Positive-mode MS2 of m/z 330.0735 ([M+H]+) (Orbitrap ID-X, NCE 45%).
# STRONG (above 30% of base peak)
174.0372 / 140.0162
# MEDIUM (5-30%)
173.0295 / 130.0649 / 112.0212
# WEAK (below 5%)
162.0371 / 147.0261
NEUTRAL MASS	329.0657
CANDIDATE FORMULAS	C13H16NO7P (-0.7 ppm), C16H15N3OS2 (+1.7 ppm), C7H12F5N3O6 (+4.9 ppm); 40 CHNOPSFCl formulas within 5 ppm
FORMULA	C16H15N3OS2
FRAGMENTS	174.0372 C10H8NS+, 173.0295 C10H7NS+, 140.0162 C6H6NOS+, 112.0212 C5H6NS+
GROUPS	amide; pyridine; thiophene; thiazole
SMILES	Cc1nc(C)c(C(=O)NCc2cccnc2-c2cccs2)s1
